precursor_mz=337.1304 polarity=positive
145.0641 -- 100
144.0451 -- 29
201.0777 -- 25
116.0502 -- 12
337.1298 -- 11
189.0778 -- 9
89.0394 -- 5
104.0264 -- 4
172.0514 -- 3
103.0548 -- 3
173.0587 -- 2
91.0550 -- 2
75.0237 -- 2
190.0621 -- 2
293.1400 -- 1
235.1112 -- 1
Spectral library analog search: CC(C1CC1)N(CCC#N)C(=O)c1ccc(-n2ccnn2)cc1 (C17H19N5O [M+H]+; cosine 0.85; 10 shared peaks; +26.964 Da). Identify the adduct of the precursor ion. [M+H]+. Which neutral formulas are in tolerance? C9H18FN8O3P (+2.3 ppm), C18H16N4O3 (+2.6 ppm), C13H16F4N4O2 (+6.5 ppm), C17H20O7 (+6.6 ppm); 66 CHNOPSFCl formulas within 10 ppm. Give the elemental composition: C18H16N4O3. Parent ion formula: C18H17N4O3+. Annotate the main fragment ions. 201.0777 C10H9N4O+; 189.0778 C9H9N4O+; 144.0451 C9H6NO+; 116.0502 C8H6N+; 89.0394 C7H5+. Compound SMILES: OC(=O)C(CNC(=O)c1ccc(-n2ccnn2)cc1)c1ccccc1. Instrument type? Bruker timsTOF Pro 2. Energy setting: 40 eV. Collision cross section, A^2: 193.5.
